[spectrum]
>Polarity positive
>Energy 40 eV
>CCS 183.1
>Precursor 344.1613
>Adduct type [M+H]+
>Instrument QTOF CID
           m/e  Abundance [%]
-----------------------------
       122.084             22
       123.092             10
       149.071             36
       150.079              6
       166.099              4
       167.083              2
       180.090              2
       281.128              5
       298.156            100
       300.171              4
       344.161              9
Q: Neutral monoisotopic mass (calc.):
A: 343.1532
Q: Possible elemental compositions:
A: C18H21N3O4 (+2.4 ppm), C15H25ClF3NO2 (+4.2 ppm), C9H20F3N9S (+7.5 ppm); 50 CHNOPSFCl formulas within 10 ppm
Q: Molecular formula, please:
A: C18H21N3O4
Q: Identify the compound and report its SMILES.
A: COc1cccc(CC(NC(=O)c2cnc3n2CCCC3)C(=O)O)c1
